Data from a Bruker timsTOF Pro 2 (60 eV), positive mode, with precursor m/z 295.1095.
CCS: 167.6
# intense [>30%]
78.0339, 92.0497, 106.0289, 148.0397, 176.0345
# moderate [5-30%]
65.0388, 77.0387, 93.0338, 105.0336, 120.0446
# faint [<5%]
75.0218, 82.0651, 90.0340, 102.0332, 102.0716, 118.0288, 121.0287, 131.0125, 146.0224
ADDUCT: [M+H]+
CANDIDATE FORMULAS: C14H15FN2O4 (+2.2 ppm), C13H20ClFO4 (-4.1 ppm), C11H19ClF4O2 (+4.3 ppm), C14H16ClFN4 (-8.6 ppm); 37 CHNOPSFCl formulas within 10 ppm
FORMULA: C14H15FN2O4
DIAGNOSTIC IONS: 105.0336 = benzoyl, 77.0387 = phenyl
GROUPS: amide, lactam, alcohol, benzene ring, pyrrolidine
SMILES: O=C1COc2ccc(C(=O)N3CC(F)CC3CO)cc2N1
